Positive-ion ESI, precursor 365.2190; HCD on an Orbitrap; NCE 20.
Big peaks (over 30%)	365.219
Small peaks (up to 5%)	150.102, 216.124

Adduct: [M+H]+
Neutral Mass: 364.2124
Candidate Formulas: C11H28N10O2S (0.0 ppm), C18H28N4O4 (+1.8 ppm), C19H24N8 (-1.8 ppm), C17H33ClN2O4 (-3.2 ppm); 16 CHNOPSFCl formulas within 5 ppm
Formula: C19H24N8
Fragments: 150.102 C8H12N3+
Smiles: Cc1cc(C)n(-c2cc(N3CCN(c4ncnc(C)c4C)CC3)ncn2)n1
